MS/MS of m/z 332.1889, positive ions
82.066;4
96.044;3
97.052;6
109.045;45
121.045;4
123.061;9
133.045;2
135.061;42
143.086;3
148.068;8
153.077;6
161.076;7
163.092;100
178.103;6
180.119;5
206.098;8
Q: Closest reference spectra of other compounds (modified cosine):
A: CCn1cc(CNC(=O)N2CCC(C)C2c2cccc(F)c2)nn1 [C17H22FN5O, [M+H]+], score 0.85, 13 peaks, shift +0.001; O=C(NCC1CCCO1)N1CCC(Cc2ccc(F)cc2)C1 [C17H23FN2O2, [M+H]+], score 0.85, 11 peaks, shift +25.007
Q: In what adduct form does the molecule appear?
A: [M+H]+
Q: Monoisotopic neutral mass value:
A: 331.1808
Q: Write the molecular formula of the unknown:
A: C17H22FN5O
Q: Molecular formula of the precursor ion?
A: C17H23FN5O+
Q: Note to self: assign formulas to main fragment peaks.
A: 163.092 C11H12F+; 148.068 C10H9F+; 135.061 C9H8F+; 123.061 C8H8F+; 109.045 C7H6F+
Q: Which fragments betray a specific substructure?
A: 109.045 = fluorobenzyl
Q: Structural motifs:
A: urea, benzene ring, pyrrolidine, aryl fluoride
Q: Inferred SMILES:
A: CCn1cc(CNC(=O)N2CC(C)CC2c2cccc(F)c2)nn1
Q: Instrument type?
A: Bruker timsTOF Pro 2
Q: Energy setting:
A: 40 eV
Q: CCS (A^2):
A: 179.3
